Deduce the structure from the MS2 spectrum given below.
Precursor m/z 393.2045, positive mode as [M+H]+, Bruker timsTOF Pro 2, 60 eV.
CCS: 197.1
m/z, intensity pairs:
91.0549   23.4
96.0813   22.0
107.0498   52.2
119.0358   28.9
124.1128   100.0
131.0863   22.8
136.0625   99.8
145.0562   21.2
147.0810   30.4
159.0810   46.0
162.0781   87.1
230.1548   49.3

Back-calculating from [M+H]+, 393.2045 - 1.0073 yields a neutral mass of 392.1972 Da.
Formula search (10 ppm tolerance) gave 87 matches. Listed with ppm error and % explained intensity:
C18H25FN6O3 0.0 ppm, 96%
C13H26ClFN10O +2.2 ppm, 69%
C12H26FN10O2P +2.6 ppm, 96%
C15H26F2N6O4 -2.9 ppm, 68%
C21H24N6O2 +2.9 ppm, 96%
Tie-break: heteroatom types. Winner C21H24N6O2 (+2.9 ppm, RDBE 13); runner-up C18H25FN6O3 needs more element kinds.
Peak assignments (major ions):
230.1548 C15H20NO+, loss of C6H5N5O
162.0781 C7H8N5+, loss of C14H17NO2
136.0625 C5H6N5+, loss of C16H19NO2; protonated adenine
124.1128 C8H14N+, loss of C13H11N5O2
107.0498 C7H7O+, loss of C14H18N6O
Substructures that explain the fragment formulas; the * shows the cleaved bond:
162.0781 *C(C)n1cnc2c(N)ncnc21
136.0625 *n1cnc2c(N)ncnc21
107.0498 *Cc1ccccc1O*
Identified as CC(C(=O)N1CCC2(CCc3ccccc3O2)CC1)n1cnc2c(N)ncnc21 (molecular formula C21H24N6O2).
